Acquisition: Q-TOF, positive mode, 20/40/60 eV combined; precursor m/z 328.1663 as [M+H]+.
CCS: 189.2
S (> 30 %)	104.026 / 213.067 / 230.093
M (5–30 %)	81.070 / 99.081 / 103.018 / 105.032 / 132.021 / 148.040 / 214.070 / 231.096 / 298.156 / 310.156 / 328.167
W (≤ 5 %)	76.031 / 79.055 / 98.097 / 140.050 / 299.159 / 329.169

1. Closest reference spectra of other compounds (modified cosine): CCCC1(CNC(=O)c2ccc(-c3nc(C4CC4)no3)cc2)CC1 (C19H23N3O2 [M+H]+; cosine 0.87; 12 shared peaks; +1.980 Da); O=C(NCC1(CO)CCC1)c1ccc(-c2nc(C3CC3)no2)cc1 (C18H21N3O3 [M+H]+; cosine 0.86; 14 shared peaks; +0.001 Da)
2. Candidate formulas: C18H21N3O3 (+2.2 ppm), C18H21F4N (-6.1 ppm), C13H19F2N7O (-8.8 ppm); 36 CHNOPSFCl formulas within 10 ppm
3. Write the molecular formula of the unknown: C18H21N3O3
4. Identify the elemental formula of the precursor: C18H22N3O3+
5. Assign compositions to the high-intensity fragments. 298.156 C17H20N3O2+; 230.093 C12H12N3O2+; 213.067 C12H9N2O2+
6. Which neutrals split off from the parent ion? CH2O (formaldehyde) to 298.156
7. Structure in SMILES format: C1CC1c1noc(-c2ccc(C(=O)NCC3(CCO)CC3)cc2)n1
